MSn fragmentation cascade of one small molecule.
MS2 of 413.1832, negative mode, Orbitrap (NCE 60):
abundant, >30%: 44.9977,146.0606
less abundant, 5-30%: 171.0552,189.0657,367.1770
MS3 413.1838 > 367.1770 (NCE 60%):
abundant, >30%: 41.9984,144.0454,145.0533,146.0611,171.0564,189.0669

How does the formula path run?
C21H25N4O5- -(CH2O2)-> C20H23N4O3-
ADDUCT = [M+HCOO]-
FORMULA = C20H24N4O3
SMILES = CCn1ccnc1C1OCCCC1NC(=O)c1ccc2c(c1)CCC(=O)N2
NAME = N-[(2S,3S)-2-(1-ethyl-1H-imidazol-2-yl)oxan-3-yl]-2-oxo-1,2,3,4-tetrahydroquinoline-6-carboxamide
